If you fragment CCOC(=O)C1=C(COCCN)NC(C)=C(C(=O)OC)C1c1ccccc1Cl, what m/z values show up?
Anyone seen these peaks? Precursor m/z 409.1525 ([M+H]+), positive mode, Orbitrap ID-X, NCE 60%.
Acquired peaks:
peakList = [(44.049,716),(137.015,733),(142.065,743),(149.015,999),(165.010,895),(170.060,720),(176.034,491),(208.060,450)]
